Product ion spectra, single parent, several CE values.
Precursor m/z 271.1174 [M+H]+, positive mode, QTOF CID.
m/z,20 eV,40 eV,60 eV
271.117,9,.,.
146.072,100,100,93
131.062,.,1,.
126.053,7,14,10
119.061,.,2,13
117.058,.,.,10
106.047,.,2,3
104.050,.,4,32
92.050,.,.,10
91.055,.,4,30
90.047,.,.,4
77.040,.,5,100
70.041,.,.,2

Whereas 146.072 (C8H8N3+) is the most intense fragment under gentle conditions, 77.040 (C6H5+) prevails under harsh ones.
What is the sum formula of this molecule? C12H13F3N4. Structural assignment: FC(F)(F)CCNCc1nncn1-c1ccccc1.
